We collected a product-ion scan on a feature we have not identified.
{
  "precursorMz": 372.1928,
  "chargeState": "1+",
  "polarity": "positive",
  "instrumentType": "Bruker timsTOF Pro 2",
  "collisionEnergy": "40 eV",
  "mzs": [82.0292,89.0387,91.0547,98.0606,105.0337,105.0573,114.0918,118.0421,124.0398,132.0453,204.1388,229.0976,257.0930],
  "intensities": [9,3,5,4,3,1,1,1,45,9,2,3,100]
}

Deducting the [M+H]+ adduct from the precursor gives 372.1928 - 1.0073 = 371.1855 Da.
Filtering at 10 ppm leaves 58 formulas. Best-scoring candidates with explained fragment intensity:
C17H26FN3O5 -0.3 ppm, 99%
C13H25N9O2S +0.9 ppm, 100%
C18H30NO5P -1.7 ppm, 100%
C20H25N3O4 +2.7 ppm, 100%
C18H22FN7O -3.9 ppm, 100%
Equal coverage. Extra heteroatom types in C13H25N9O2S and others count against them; C20H25N3O4 stands (+2.7 ppm, RDBE 10).
Given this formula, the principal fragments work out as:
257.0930 C14H13N2O3+, loss of C6H13NO
132.0453 C8H6NO+, loss of C12H20N2O3
124.0398 C6H6NO2+, loss of C14H20N2O2
105.0337 C7H5O+, loss of C13H21N3O3; benzoyl
98.0606 C5H8NO+, loss of C15H18N2O3
91.0547 C7H7+, loss of C13H19N3O4; benzyl/tropylium
82.0292 C4H4NO+, loss of C16H22N2O3
Bond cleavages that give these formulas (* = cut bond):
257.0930 *C(=O)c1ccc(CNC(=O)c2c(C)noc2C)cc1
124.0398 *C(=O)c1c(C)noc1C
105.0337 *C(=O)c1ccc(*)cc1
98.0606 *c1c(C)noc1C
Top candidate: N-{[4-(2,6-dimethylmorpholine-4-carbonyl)phenyl]methyl}-3,5-dimethyl-1,2-oxazole-4-carboxamide, C20H25N3O4, SMILES Cc1noc(C)c1C(=O)NCc1ccc(C(=O)N2CC(C)OC(C)C2)cc1
Closely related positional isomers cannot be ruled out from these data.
